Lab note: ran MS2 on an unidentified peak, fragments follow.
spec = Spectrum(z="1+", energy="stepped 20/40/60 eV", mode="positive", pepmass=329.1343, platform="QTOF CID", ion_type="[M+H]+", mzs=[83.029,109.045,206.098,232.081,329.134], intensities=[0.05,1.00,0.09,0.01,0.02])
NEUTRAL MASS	328.1257
PRECURSOR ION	C15H22FN2O3S+
FRAGMENTS	206.098 C12H13FNO+; 109.045 C7H6F+
DIAGNOSTIC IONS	109.045 = fluorobenzyl
FORMULA	C15H21FN2O3S
GROUPS	urea, benzene ring, aryl fluoride
SMILES	C(CS(C)(=O)=O)NC(=O)N(Cc1ccccc1F)C1CCC1
